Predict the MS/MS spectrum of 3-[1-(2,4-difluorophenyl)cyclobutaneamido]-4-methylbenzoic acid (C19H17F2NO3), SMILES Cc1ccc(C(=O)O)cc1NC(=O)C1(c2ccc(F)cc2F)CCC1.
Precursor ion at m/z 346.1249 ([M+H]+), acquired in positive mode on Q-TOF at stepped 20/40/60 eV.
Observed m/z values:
# +++ [above 30% of base peak]
127.0359 139.0358 153.0515 167.0671 300.0838 328.1151 346.1258
# ++ [5-30%]
119.0296
